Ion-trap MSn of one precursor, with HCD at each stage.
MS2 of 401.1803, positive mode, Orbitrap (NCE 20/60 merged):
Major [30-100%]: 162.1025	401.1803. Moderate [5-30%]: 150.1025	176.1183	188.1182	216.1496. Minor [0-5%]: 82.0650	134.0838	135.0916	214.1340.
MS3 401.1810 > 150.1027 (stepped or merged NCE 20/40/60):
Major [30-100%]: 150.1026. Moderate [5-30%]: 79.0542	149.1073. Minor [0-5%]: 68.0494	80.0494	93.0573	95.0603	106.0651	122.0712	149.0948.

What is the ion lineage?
C21H26FN4OS+ -(C13H14FNOS)-> C8H12N3+
Question: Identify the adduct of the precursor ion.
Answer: [M+H]+
Question: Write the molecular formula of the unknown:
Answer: C21H25FN4OS
Question: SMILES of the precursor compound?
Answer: O=C(CSc1ccc(F)cc1)NC1CCN(c2cc3c(nn2)CCCC3)CC1
